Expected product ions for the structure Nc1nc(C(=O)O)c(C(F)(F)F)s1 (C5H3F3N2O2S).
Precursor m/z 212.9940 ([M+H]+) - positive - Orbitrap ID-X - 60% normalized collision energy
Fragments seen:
(112.9665, 100)
(166.9885, 44) <C4H2F3N2S+>
(139.9775, 40)
(69.9743, 10)
(119.9712, 4)
(68.9944, 3) <CF3+>
